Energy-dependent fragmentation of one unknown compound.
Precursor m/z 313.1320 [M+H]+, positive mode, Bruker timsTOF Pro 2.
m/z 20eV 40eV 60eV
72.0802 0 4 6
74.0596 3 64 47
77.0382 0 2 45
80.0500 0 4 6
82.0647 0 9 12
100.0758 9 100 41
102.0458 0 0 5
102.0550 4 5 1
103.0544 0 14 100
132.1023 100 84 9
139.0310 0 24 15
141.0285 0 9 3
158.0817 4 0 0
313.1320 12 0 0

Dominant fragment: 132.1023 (C6H14NO2+) at low energy, 103.0544 (C8H7+) at high energy.
Which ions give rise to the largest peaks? 139.0310 C8H8Cl+; 132.1023 C6H14NO2+; 103.0544 C8H7+; 100.0758 C5H10NO+; 82.0647 C5H8N+; 77.0382 C6H5+; 74.0596 C3H8NO+. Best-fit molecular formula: C15H21ClN2O3. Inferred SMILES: COCC1CN(C(=O)NCCc2ccccc2Cl)CCO1.
